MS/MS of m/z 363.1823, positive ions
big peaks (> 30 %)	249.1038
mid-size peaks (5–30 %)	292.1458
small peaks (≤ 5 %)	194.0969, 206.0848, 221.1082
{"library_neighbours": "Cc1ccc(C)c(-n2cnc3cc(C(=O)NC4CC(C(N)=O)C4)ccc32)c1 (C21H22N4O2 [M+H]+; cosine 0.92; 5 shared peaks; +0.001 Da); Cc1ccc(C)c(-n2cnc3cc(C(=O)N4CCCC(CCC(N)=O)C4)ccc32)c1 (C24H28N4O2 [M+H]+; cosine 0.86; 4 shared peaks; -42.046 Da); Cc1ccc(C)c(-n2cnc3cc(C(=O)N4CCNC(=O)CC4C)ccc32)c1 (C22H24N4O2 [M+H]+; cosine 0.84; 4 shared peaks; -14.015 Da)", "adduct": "[M+H]+", "formula": "C21H22N4O2", "fragments": "292.1458 C18H18N3O+; 249.1038 C16H13N2O+; 221.1082 C15H13N2+", "smiles": "Cc1ccc(C)c(-n2cnc3cc(C(=O)N4CCNC(=O)C4C)ccc32)c1", "instrument": "Bruker timsTOF Pro 2", "collision_energy": "40 eV", "ccs": "197.8"}
